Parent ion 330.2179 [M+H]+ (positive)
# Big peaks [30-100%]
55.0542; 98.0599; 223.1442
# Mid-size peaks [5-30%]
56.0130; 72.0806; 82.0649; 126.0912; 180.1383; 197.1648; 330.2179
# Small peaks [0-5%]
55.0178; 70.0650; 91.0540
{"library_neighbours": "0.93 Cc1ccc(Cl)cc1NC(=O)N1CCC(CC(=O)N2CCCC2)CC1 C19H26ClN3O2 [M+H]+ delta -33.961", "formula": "C19H27N3O2", "fragments": "223.1442 C12H19N2O2+, 180.1383 C11H18NO+, 126.0912 C7H12NO+, 98.0599 C5H8NO+, 55.0542 C4H7+", "rdbe": "8", "smiles": "C1(CC(=O)N2CCCC2)CCN(C(=O)NCc2ccccc2)CC1", "instrument": "Orbitrap ID-X, MSn scans merged into one pseudo-MS2", "collision_energy": "stepped or merged NCE 20/30/40/60"}
